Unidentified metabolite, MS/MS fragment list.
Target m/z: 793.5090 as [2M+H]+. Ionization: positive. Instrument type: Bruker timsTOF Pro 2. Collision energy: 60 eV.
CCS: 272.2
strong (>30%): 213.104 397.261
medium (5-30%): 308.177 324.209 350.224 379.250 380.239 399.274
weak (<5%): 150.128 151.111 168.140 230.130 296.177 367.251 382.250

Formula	C23H32N4O2
Smiles	Cc1cc(C)cc(-n2nc(C(=O)N3CCCC(C4CC(N)CCO4)C3)cc2C)c1
